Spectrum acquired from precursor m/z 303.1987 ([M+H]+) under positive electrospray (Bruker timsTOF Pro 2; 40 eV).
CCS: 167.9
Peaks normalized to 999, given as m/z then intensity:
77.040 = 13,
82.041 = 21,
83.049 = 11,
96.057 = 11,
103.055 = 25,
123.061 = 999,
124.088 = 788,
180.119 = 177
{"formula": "C17H23FN4", "smiles": "c1(F)ccc(C)cc1CNC(C)(C)c1nnc2n1CCCC2"}
